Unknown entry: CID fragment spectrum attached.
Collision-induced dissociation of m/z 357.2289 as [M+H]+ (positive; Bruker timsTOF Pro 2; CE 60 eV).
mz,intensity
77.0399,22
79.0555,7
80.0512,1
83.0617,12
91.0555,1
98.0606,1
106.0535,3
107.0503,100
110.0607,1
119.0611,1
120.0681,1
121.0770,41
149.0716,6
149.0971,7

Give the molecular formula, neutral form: C20H28N4O2
What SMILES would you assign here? CC(C)Oc1cccc(CNCC2CC(=O)N(C)C2c2nccn2C)c1
